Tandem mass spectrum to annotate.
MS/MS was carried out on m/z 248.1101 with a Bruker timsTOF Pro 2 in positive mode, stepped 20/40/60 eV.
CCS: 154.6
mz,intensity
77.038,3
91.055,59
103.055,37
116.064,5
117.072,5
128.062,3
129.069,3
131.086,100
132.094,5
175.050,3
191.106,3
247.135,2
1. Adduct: [M+H-H2O]+
2. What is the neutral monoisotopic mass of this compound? 265.1136
3. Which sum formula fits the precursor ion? C14H18NOS+
4. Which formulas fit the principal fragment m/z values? 132.094 C10H12+, 131.086 C10H11+, 129.069 C10H9+, 103.055 C8H7+, 91.055 C7H7+
5. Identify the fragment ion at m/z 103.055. C8H7+
6. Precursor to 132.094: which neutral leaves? C4H6NOS
7. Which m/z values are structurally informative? 77.038 = phenyl
8. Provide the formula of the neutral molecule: C14H19NO2S
9. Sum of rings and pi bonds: 6
10. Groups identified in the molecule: amide, benzene ring
11. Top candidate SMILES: CS(=O)CCNC(=O)C1(c2ccccc2)CCC1
